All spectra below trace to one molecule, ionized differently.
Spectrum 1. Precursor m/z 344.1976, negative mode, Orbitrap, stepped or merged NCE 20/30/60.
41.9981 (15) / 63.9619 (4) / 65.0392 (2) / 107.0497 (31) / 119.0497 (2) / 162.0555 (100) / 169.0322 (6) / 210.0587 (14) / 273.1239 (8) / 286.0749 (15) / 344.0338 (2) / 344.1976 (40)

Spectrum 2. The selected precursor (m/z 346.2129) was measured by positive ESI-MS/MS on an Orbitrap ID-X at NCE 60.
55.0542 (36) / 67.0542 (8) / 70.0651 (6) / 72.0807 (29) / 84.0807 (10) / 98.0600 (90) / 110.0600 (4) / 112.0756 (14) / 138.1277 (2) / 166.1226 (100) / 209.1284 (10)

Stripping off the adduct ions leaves 345.2049 from 344.1976 as [M-H]-, 345.2056 from 346.2129 as [M+H]+.
1. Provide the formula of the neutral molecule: C19H27N3O3
2. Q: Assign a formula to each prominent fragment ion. from the [M+H]+ precursor, 166.1226 C10H16NO+; 112.0756 C6H10NO+; 98.0600 C5H8NO+; 72.0807 C4H10N+; 55.0542 C4H7+
3. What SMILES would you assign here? O=C(NCCc1cccc(O)c1)N1CCC(C(=O)N2CCCC2)CC1
